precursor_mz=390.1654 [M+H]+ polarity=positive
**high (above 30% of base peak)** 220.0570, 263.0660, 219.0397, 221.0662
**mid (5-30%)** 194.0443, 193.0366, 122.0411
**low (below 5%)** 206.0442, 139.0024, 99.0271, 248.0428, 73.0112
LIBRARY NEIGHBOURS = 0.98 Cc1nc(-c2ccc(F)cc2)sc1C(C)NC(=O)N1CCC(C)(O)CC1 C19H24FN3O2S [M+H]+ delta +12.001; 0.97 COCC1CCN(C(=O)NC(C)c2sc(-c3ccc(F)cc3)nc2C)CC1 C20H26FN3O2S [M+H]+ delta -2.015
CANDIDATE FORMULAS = C20H24FN3O2S (+2.0 ppm), C15H24F5N3OS (+5.4 ppm), C15H19N9O4 (+5.5 ppm), C14H29ClFN3O4S (+7.7 ppm); 104 CHNOPSFCl formulas within 10 ppm
FORMULA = C20H24FN3O2S
FRAGMENTS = 263.0660 C13H12FN2OS+, 219.0397 C11H8FN2S+, 206.0442 C11H9FNS+, 194.0443 C10H9FNS+
SMILES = Cc1nc(-c2ccc(F)cc2)sc1C(C)NC(=O)N1CCOC2(CCC2)C1
INSTRUMENT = Bruker timsTOF Pro 2
COLLISION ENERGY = 60 eV
CCS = 199.0
